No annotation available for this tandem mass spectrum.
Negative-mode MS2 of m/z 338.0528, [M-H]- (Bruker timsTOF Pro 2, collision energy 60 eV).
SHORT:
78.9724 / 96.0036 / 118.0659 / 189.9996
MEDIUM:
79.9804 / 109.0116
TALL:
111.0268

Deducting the [M-H]- adduct from the precursor gives 338.0528 + 1.0073 = 339.0601 Da.
Considering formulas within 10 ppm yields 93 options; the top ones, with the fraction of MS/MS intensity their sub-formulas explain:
C13H11F2N5O2S -0.2 ppm, 100%
C15H17NO4S2 +0.5 ppm, 100%
C11H13F3N3O4P +1.5 ppm, 100%
C12H18FNO5S2 -2.9 ppm, 100%
C10H18ClN5O2S2 +3.0 ppm, 100%
Parsimony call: C15H17NO4S2 (+0.5 ppm, RDBE 8) beats C13H11F2N5O2S, which covers the fragments equally but needs more heteroatom kinds.
Assign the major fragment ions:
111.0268 C6H7S-, loss of C9H9NO4S
109.0116 C6H5S-, loss of C9H11NO4S
96.0036 C5H4S-, loss of C10H12NO4S
79.9804 H2NO2S-, loss of C15H14O2S
Possible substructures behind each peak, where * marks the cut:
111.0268 *c1cc(C)sc1C
109.0116 *c1cc(C)sc1C
79.9804 *NS(*)(=O)=O
Compound: C(=O)(O)C(Cc1ccccc1)NS(=O)(=O)c1cc(C)sc1C; Formula: C15H17NO4S2
